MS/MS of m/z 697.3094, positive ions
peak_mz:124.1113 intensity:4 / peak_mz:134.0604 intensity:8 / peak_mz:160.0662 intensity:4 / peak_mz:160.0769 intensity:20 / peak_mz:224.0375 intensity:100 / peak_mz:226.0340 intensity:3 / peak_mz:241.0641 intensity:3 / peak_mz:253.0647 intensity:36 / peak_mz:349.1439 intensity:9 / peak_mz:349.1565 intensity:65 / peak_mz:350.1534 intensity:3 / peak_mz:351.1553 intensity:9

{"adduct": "[2M+H]+", "formula": "C18H24N2O3S", "smiles": "N(CCC1=CCCCC1)S(=O)(=O)c1ccc2c(c1)CCN2C(C)=O", "instrument": "Bruker timsTOF Pro 2", "collision_energy": "stepped 20/40/60 eV", "ccs": "255.3"}
